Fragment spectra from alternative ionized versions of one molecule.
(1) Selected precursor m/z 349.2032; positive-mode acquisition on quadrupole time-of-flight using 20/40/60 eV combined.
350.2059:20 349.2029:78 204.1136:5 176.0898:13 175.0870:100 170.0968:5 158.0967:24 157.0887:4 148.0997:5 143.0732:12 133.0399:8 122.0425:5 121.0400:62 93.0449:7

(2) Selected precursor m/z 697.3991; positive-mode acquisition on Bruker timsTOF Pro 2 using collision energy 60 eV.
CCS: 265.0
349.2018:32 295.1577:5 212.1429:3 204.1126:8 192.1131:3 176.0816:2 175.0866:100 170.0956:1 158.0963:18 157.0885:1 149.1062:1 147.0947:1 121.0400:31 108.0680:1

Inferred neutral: 348.1959 from 349.2032 as [M+H]+; 348.1959 from 697.3991 as [2M+H]+
formula	C21H24N4O
fragments	from the [M+H]+ precursor, 175.0870 C10H11N2O+, 158.0967 C11H12N+, 143.0732 C10H9N+, 133.0399 C7H5N2O+, 121.0400 C6H5N2O+
smiles	Cc1ccc2[nH]cc(CCNC(=O)c3ccc(NCC4CC4)nc3)c2c1
